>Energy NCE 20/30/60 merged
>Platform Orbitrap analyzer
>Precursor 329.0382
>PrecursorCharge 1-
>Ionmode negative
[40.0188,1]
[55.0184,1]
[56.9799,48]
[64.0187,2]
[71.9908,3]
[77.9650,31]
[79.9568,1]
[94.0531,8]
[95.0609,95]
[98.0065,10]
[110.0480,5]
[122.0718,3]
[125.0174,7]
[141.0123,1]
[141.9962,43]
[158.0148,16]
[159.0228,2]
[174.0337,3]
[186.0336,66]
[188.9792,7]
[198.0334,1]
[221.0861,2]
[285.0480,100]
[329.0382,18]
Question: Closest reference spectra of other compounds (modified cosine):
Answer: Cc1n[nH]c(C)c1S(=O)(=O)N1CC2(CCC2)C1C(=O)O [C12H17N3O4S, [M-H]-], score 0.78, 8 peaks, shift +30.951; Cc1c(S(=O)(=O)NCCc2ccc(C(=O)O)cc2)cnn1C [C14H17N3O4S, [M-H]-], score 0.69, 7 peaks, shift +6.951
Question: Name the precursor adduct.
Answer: [M-H]-
Question: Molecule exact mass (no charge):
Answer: 330.0456
Question: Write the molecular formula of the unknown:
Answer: C11H14N4O4S2
Question: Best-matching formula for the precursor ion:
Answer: C11H13N4O4S2-
Question: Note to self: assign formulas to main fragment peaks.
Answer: 285.0480 C10H13N4O2S2-, 186.0336 C6H8N3O2S-, 158.0148 C5H6N2O2S-, 141.9962 C5H4NO2S-, 98.0065 C4H4NS-, 95.0609 C5H7N2-, 94.0531 C5H6N2-, 77.9650 NO2S-
Question: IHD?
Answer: 7
Question: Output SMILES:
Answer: Cc1n[nH]c(C)c1S(=O)(=O)NCCc1nc(C(=O)O)cs1
